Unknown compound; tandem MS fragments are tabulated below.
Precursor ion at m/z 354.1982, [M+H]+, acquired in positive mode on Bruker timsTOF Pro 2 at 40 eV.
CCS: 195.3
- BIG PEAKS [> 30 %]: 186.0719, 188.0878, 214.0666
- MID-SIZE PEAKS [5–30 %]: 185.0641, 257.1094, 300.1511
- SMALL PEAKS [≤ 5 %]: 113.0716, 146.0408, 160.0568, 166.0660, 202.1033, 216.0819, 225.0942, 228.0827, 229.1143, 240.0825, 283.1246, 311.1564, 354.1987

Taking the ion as [M+H]+, the neutral mass is 354.1982 - 1.0073 = 353.1909 Da.
35 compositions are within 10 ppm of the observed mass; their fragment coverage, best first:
C21H24FN3O +1.7 ppm, 99%
C11H22F3N9O +2.8 ppm, 91%
C15H32ClN3O2S +1.6 ppm, 85%
Record: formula C21H24FN3O; mass accuracy +1.7 ppm; RDBE 11; chosen by fragment support.
Breaking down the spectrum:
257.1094 C15H14FN2O+, loss of C6H11N
214.0666 C13H9FNO+, loss of C8H16N2
188.0878 C12H11FN+, loss of C9H14N2O
186.0719 C12H9FN+, loss of C9H16N2O
185.0641 C12H8FN+, loss of C9H17N2O
Here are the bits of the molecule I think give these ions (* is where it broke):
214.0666 *C(=O)c1cc(C2CC2)nc2ccc(F)cc12
188.0878 *c1cc(C2CC2)nc2ccc(F)cc12
186.0719 *c1cc(C2CC2)nc2ccc(F)cc12
185.0641 *c1cc(C2CC2)nc2ccc(F)cc12
Assigned: 2-cyclopropyl-4-[4-(cyclopropylmethyl)piperazine-1-carbonyl]-6-fluoroquinoline / C21H24FN3O / O=C(c1cc(C2CC2)nc2ccc(F)cc12)N1CCN(CC2CC2)CC1
